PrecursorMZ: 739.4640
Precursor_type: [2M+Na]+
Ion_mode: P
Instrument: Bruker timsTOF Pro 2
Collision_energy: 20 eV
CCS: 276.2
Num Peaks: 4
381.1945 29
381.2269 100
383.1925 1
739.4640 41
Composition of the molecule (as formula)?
C20H30N4O2
Product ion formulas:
381.2269 C20H30N4NaO2+
